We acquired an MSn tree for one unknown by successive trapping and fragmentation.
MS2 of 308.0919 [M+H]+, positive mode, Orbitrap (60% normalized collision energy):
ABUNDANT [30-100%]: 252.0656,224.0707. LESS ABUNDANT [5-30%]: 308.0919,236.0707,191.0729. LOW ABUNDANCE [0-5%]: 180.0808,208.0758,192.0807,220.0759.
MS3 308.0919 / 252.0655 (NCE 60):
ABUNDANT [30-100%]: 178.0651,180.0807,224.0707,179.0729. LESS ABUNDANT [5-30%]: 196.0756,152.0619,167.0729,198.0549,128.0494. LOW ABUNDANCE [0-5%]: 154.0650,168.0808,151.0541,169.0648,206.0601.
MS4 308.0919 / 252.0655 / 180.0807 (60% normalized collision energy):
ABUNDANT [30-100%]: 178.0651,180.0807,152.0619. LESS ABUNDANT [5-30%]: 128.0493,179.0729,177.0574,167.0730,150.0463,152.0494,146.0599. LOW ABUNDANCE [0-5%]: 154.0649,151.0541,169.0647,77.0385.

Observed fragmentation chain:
C18H14NO4+, minus C3H4O gives C15H10NO3+
Formula: C18H13NO4
Smiles: O=C(O)c1cc(-c2ccc3c(c2)OCCO3)nc2ccccc12
Name: 2-(2,3-dihydro-1,4-benzodioxin-6-yl)quinoline-4-carboxylic acid
